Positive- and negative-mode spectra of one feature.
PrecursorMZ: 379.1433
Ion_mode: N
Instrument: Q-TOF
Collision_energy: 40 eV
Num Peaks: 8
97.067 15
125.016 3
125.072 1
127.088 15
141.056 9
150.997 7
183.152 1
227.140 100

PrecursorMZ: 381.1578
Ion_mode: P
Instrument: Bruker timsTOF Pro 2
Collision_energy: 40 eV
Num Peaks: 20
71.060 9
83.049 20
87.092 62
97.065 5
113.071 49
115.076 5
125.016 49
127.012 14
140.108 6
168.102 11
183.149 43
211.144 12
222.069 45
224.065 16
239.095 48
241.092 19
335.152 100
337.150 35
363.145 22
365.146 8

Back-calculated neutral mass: 380.1506 from 379.1433 as [M-H]-, 380.1505 from 381.1578 as [M+H]+.
Q: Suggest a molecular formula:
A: C19H25ClN2O4
Q: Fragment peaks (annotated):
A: from the [M-H]- precursor, 227.140 C11H19N2O3-; 150.997 C8H4ClO-; 141.056 C7H9O3-; 127.088 C6H11N2O-; 97.067 C6H9O-
Q: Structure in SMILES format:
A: CC(C)(CC(=O)O)CC(=O)N1CCN(C(=O)Cc2ccccc2Cl)CC1
